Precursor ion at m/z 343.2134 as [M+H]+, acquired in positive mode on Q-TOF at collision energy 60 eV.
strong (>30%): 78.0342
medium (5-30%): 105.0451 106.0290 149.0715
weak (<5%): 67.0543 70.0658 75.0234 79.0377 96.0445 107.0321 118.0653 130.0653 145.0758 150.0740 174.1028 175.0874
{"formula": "C19H26N4O2", "smiles": "O=C(NCCC1=CCCCC1)N1CCN(C(=O)c2ccccn2)CC1"}
